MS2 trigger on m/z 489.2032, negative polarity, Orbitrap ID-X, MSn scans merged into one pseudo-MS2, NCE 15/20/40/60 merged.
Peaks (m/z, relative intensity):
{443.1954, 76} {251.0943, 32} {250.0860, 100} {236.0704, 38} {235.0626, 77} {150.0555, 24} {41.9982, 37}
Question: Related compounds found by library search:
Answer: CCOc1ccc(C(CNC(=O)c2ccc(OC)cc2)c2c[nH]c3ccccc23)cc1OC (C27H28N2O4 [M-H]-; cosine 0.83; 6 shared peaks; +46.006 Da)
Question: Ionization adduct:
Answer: [M+HCOO]-
Question: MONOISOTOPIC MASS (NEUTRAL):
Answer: 444.2049
Question: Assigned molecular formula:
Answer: C27H28N2O4
Question: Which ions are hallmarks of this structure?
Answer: 41.9982 = cyanate
Question: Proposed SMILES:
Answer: CCOc1ccc(C(CNC(=O)c2ccccc2OC)c2c[nH]c3ccccc23)cc1OC
